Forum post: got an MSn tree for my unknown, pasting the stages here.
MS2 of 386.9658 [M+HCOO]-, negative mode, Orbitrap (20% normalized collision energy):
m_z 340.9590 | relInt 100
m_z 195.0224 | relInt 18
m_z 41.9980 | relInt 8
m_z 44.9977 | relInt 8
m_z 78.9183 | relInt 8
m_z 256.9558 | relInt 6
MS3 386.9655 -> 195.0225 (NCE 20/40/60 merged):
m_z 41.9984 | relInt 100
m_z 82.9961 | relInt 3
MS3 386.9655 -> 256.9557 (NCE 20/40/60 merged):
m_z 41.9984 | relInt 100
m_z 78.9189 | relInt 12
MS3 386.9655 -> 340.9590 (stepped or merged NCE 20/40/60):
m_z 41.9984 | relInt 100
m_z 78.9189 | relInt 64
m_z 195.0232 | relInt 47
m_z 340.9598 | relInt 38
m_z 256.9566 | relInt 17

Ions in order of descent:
C13H12BrN2O5S- -(C5H5BrO3)-> C8H7N2O2S-
C13H12BrN2O5S- -(C5H6O2S)-> C8H6BrN2O3-
C13H12BrN2O5S- -(CH2O2)-> C12H10BrN2O3S-
1. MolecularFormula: C12H11BrN2O3S
2. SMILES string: O=C(NCCNC(=O)c1cccs1)c1ccc(Br)o1
